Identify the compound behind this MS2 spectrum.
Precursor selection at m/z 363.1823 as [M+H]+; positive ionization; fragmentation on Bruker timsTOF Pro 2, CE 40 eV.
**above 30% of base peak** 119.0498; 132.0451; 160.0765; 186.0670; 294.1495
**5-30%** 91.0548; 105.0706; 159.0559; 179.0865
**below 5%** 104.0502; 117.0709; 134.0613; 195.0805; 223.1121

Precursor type [M+H]+; M(neutral) = 363.1823 - 1.0073 = 362.1750 Da.
Q: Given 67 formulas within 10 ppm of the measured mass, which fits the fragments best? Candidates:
C18H23FN4O3 -1.1 ppm, 82%
C21H22N4O2 +2.1 ppm, 100%
C11H20F2N10O2 +3.2 ppm, 93%
C16H23ClN8 +4.4 ppm, 83%
Fragment-based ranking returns C21H22N4O2; error = +2.1 ppm, RDBE = 13.
Breaking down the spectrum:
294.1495 C19H20NO2+, loss of C2H3N3
186.0670 C10H8N3O+, loss of C11H15NO
160.0765 C10H10NO+, loss of C11H13N3O
132.0451 C8H6NO+, loss of C13H17N3O
119.0498 C8H7O+, loss of C13H16N4O
117.0709 C9H9+, loss of C12H14N4O2
105.0706 C8H9+, loss of C13H14N4O2
91.0548 C7H7+, loss of C14H16N4O2; benzyl/tropylium
Proposed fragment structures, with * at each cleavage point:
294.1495 *Cc1ccccc1C(=O)N1CCOC(C)(c2ccccc2)C1
186.0670 *C(=O)c1ccccc1Cn1cncn1
160.0765 *N1CCOC(*)(c2ccccc2)C1
117.0709 *CC(*)(C)c1ccccc1
Answer: C21H22N4O2, c1ccccc1C1(C)CN(C(=O)c2ccccc2Cn2cncn2)CCO1
